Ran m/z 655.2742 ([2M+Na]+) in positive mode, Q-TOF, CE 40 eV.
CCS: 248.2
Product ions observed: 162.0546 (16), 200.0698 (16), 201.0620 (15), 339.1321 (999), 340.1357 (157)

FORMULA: C17H20N2O4
NAME: 1,1-bis[(furan-2-yl)methyl]-3-{7-oxabicyclo[2.2.1]heptan-2-yl}urea
SMILES: O=C(NC1CC2CCC1O2)N(Cc1ccco1)Cc1ccco1
